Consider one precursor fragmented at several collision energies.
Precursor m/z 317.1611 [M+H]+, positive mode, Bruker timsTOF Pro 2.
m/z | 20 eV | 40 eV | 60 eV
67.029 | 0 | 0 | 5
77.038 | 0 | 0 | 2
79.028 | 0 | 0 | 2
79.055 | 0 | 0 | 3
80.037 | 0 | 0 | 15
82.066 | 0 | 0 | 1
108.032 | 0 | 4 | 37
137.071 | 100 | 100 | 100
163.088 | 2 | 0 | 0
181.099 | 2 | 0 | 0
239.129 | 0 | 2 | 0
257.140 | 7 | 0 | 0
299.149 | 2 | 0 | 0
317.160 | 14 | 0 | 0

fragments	137.071 C7H9N2O+; 108.032 C5H4N2O+; 80.037 C4H4N2+
formula	C16H20N4O3
smiles	CCCc1cc(C(=O)Nc2ccc(NC(=O)COC)cc2)[nH]n1
